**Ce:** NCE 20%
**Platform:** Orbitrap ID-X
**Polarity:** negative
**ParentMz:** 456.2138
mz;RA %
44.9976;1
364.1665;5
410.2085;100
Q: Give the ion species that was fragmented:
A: [M+HCOO]-
Q: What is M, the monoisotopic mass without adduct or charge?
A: 411.2158
Q: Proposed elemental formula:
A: C23H29N3O4
Q: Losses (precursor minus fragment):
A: CH2O2 (formic acid from the adduct) to 410.2085
Q: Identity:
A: ETHYL 5-(2-{[2-(5-METHOXY-1H-INDOL-3-YL)ETHYL]CARBAMOYL}ETHYL)-2,4-DIMETHYL-1H-PYRROLE-3-CARBOXYLATE
Q: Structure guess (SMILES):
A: CCOC(=O)c1c(C)[nH]c(CCC(=O)NCCc2c[nH]c3ccc(OC)cc23)c1C
